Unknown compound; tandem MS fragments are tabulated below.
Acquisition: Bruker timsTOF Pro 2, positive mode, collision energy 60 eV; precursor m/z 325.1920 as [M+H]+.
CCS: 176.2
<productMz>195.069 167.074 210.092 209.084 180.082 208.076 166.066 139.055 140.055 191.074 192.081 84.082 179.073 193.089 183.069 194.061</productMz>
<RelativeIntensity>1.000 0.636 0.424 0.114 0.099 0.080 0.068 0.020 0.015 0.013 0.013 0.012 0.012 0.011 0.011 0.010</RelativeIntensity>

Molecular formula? C20H24N2O2
2D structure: COC1CCCN(C(=O)c2ccccc2Nc2ccc(C)cc2)C1
